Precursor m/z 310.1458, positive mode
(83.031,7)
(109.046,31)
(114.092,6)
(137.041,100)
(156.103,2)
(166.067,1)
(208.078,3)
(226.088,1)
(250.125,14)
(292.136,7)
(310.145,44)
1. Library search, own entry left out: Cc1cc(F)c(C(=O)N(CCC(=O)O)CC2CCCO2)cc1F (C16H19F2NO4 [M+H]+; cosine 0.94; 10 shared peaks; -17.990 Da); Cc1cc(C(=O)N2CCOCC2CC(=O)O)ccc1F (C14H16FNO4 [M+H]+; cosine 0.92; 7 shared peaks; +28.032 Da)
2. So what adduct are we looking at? [M+H]+
3. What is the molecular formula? C16H20FNO4
4. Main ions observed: 292.136 C16H19FNO3+; 250.125 C14H17FNO2+; 137.041 C8H6FO+; 114.092 C6H12NO+; 109.046 C7H6F+
5. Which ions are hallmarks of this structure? 109.046 = fluorobenzyl
6. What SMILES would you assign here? Cc1ccc(F)c(C(=O)N(CCC(=O)O)CC2CCCO2)c1
7. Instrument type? Bruker timsTOF Pro 2
8. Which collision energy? stepped 20/40/60 eV
9. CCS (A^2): 167.9
